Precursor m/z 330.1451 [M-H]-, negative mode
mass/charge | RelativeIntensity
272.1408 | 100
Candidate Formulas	C13H25F3NO3P (-0.1 ppm), C17H21N3O4 (-2.5 ppm), C11H26ClN3O6 (+4.1 ppm), C13H17N9O2 (+5.6 ppm); 44 CHNOPSFCl formulas within 10 ppm
Formula	C17H21N3O4
Groups	carboxylic acid; amide; benzene ring; pyrazole
Smiles	Cc1cc(C(=O)NC(C)c2cnn(C)c2)cc(C)c1OCC(=O)O
Name	2-(2,6-dimethyl-4-{[1-(1-methyl-1H-pyrazol-4-yl)ethyl]carbamoyl}phenoxy)acetic acid
Instrument	Bruker timsTOF Pro 2
Collision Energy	20 eV
Ccs	255.5
